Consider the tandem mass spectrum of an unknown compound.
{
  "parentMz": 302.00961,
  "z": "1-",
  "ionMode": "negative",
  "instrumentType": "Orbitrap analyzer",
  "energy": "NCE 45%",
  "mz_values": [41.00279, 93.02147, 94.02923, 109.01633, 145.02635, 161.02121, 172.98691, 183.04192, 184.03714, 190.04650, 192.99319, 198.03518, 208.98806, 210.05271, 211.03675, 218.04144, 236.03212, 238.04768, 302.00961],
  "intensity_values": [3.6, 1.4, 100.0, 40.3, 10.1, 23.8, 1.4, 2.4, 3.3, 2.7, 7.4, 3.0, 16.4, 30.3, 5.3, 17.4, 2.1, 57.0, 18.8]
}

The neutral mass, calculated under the [M-H]- assumption, is 302.00961 + 1.0073 = 303.0169 Da.
Filtering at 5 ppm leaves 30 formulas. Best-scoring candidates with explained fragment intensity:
C6H9F3N5O2PS +0.7 ppm, 70%
C10H5N7O3S -1.9 ppm, 93%
C12H8F3NO3S -2.7 ppm, 100%
C8H14ClNO7S -3.5 ppm, 83%
The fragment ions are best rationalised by C12H8F3NO3S (delta -2.7 ppm, RDBE 8).
Fragment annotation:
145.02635 C7H4F3-, loss of C5H3NO3S
94.02923 C5H4NO-, loss of C7H3F3O2S
Matched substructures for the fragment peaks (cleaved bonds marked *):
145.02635 *c1cccc(C(F)(F)F)c1
94.02923 *c1ccc(O)cn1
The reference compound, FC(F)(F)c1cccc(S(=O)(=O)c2ccc(O)cn2)c1, has the formula C12H8F3NO3S.
